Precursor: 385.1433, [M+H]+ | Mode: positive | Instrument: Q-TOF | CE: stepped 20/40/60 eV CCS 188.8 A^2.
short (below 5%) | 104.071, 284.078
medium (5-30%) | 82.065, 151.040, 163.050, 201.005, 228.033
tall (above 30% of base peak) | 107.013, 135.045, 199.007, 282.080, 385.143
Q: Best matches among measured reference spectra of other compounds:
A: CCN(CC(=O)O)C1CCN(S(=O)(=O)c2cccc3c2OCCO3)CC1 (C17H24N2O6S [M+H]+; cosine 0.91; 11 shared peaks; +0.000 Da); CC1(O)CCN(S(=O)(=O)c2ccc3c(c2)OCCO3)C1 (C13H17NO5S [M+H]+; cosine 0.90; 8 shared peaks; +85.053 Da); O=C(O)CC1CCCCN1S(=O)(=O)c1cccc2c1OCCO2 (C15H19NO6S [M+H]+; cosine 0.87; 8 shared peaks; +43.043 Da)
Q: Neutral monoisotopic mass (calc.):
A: 384.1355
Q: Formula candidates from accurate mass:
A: C17H24N2O6S (+1.3 ppm), C14H25FN2O7S (-1.6 ppm), C18H26ClN2O3P (-2.4 ppm), C26H16N4 (-3.8 ppm), C20H26F2OS2 (-8.6 ppm); 128 CHNOPSFCl formulas within 10 ppm
Q: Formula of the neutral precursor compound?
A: C17H24N2O6S
Q: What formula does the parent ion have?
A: C17H25N2O6S+
Q: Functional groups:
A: carboxylic acid, tertiary amine, sulfonamide, benzene ring, piperidine
Q: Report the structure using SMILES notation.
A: CCN(CC(=O)O)C1CCN(S(=O)(=O)c2ccc3c(c2)OCCO3)CC1
